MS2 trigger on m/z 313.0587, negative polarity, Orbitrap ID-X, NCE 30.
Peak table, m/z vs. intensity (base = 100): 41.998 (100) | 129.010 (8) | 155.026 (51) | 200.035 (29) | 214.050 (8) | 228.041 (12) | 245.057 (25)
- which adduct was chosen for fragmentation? [M-H]-
- Which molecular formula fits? C14H10N4O5
- Major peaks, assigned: 129.010 C7HN2O-; 41.998 CNO-
- Which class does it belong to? Organoheterocyclic compounds > Azolidines > Imidazolidines
- Detected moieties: imide; nitro; urea; benzene ring; furan
- Please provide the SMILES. O=C1CN(N=Cc2ccc(-c3ccc([N+](=O)[O-])cc3)o2)C(=O)N1
- Known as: dantrolene
